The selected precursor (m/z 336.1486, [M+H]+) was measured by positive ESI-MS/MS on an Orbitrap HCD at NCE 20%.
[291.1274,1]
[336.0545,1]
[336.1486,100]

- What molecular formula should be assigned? C15H21N5O2S
